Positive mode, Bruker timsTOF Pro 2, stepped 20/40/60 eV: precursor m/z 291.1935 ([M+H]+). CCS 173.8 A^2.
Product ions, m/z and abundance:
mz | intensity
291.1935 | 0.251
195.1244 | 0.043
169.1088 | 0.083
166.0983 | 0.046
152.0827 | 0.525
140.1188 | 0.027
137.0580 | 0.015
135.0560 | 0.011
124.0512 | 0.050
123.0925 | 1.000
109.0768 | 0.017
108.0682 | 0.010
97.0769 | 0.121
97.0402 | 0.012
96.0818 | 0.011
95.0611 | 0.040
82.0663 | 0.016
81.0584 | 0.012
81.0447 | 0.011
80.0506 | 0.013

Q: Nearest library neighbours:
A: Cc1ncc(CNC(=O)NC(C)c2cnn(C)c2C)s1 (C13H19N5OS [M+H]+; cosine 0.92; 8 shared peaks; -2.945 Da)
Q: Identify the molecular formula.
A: C14H22N6O
Q: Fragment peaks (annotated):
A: 169.1088 C7H13N4O+, 152.0827 C7H10N3O+, 124.0512 C5H6N3O+, 123.0925 C7H11N2+, 97.0769 C5H9N2+
Q: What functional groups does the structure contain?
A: urea, pyrazole
Q: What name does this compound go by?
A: 1-[1-(1,5-dimethyl-1H-pyrazol-4-yl)ethyl]-3-(3-ethyl-1-methyl-1H-pyrazol-4-yl)urea
Q: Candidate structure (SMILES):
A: CCc1nn(C)cc1NC(=O)NC(C)c1cnn(C)c1C
